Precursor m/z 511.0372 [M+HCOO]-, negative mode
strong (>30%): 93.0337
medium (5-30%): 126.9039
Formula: C19H19IN2O4
Groups: amide; alcohol; carbamate; benzene ring; pyrrolidine
Smiles: Cc1cc(I)ccc1NC(=O)C1CC(O)CN1C(=O)Oc1ccccc1
Instrument: Orbitrap ID-X
Collision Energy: NCE 60%
